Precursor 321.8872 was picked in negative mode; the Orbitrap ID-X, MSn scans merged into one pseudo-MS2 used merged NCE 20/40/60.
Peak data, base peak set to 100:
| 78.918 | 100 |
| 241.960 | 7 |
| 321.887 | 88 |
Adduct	[M-H]-
Neutral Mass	322.8945
Formula	C12H7Br2N
Fragments	241.960 C12H5BrN-; 78.918 Br-
Diagnostic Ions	78.918 = bromide
Class	Benzene and substituted derivatives
Np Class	Alkaloids; Tryptophan alkaloids; Carboline alkaloids
Groups	benzene ring; indole; aryl bromide
Smiles	Brc1ccc2c(c1)[nH]c1cc(Br)ccc12
Name	2,7-dibromo-9H-carbazole
Reported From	Kyrtuthrix maculans
